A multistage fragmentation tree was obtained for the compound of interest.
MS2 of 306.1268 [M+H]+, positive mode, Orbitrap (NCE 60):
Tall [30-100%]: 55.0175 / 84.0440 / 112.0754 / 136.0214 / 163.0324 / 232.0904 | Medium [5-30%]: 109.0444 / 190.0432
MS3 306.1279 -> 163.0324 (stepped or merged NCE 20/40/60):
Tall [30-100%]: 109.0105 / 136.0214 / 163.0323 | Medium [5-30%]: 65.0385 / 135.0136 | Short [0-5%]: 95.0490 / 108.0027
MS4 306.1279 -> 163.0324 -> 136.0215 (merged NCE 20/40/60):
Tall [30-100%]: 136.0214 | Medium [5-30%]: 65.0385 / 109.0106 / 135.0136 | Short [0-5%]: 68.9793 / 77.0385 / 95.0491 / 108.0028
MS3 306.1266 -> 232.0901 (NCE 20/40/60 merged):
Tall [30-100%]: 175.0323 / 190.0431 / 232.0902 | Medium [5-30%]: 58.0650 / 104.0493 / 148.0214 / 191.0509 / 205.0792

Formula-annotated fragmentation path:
C15H20N3O2S+ -(C7H13NO2)-> C8H7N2S+ -(CHN)-> C7H6NS+
C15H20N3O2S+ -(C3H6O2)-> C12H14N3S+
FORMULA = C15H19N3O2S
SMILES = COCCCNC(=O)C1CN(c2nc3ccccc3s2)C1
